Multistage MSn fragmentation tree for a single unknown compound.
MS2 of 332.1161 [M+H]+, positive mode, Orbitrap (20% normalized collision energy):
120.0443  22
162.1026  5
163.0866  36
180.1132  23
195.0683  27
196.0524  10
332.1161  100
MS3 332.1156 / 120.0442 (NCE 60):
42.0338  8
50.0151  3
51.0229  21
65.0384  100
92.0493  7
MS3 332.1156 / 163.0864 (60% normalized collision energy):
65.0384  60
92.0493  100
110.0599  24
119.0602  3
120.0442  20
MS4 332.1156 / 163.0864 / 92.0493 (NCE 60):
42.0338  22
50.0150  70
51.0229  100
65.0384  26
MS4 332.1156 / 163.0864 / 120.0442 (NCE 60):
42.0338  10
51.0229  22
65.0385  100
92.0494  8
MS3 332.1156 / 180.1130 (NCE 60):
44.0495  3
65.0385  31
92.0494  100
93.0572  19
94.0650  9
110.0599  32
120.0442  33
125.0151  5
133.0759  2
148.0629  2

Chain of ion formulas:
C17H19ClN3O2+, minus C10H13ClN2O gives C7H6NO+
C17H19ClN3O2+, minus C8H8ClNO gives C9H11N2O+, minus C3H5NO gives C6H6N+
C17H19ClN3O2+, minus C8H8ClNO gives C9H11N2O+, minus C2H5N gives C7H6NO+
C17H19ClN3O2+, minus C8H5ClO gives C9H14N3O+
- Candidate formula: C17H18ClN3O2
- Assigned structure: Cc1ccc(C(=O)NCCNC(=O)Cc2ccc(Cl)cc2)cn1
